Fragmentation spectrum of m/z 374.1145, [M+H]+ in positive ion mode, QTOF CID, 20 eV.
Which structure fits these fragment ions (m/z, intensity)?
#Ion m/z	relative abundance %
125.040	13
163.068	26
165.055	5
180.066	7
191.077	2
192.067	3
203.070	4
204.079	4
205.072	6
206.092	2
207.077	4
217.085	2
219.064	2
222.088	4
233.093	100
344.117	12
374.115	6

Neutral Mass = 373.1074
Precursor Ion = C18H17FN3O5+
Fragments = 207.077 C10H11N2O3+; 125.040 C7H6FO+
Formula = C18H16FN3O5
Rdbe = 12
Groups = amide; methoxy; benzene ring; aryl fluoride
Smiles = COc1ccc(-c2nonc2NC(=O)COc2ccc(F)cc2)cc1OC
